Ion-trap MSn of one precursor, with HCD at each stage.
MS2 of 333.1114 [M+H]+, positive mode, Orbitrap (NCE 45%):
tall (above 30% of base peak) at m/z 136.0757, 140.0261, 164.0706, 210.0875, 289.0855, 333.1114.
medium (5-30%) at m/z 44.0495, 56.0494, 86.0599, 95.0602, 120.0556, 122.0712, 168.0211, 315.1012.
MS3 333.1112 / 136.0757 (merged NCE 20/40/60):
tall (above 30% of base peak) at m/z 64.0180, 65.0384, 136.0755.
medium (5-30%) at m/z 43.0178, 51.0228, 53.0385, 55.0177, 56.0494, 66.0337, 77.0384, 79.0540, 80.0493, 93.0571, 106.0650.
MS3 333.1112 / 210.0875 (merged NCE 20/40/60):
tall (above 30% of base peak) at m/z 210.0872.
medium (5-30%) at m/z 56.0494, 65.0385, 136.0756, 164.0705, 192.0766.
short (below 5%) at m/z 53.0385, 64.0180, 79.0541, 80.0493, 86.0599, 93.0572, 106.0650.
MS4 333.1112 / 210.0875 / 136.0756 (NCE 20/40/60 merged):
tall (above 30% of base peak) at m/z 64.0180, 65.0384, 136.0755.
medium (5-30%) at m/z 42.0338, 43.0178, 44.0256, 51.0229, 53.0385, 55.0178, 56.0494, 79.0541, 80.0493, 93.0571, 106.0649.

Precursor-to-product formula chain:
C16H18ClN4O2+, minus C8H8ClN3O gives C8H10NO+
{"formula": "C16H17ClN4O2", "smiles": "Cc1ccc(NC(=O)c2ccc(N3CCOCC3)nn2)cc1Cl"}
